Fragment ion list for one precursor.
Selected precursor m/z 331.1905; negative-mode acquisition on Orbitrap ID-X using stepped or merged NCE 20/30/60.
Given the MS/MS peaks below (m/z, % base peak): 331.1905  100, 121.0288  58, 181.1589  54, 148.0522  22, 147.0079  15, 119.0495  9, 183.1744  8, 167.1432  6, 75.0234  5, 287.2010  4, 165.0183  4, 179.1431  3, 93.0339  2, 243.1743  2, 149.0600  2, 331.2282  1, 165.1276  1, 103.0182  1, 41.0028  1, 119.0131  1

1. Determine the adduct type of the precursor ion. [M-H]-
2. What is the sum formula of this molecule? C20H28O4
3. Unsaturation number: 7
4. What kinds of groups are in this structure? carboxylic acid, ester, benzene ring
5. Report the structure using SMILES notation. CCCCC1CCC(C(C)OC(=O)c2ccccc2C(=O)O)CC1
